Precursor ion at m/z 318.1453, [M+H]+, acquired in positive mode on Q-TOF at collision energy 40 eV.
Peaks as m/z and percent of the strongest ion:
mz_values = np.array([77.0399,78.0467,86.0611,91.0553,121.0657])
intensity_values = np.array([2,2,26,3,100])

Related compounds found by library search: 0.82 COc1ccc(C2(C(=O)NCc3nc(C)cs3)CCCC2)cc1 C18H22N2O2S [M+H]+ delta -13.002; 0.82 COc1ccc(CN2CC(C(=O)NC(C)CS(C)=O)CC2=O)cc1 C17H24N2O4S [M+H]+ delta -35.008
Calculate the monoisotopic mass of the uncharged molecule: 317.1376
Top-ranked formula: C16H19N3O4
MS2 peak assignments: 121.0657 C8H9O+; 86.0611 C4H8NO+
Annotated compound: 2-(4-methoxyphenyl)-1-[3-(3-methyl-1,2,4-oxadiazol-5-yl)morpholin-4-yl]ethan-1-one
Which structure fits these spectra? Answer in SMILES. O(C)c1ccc(CC(=O)N2CCOCC2c2nc(C)no2)cc1
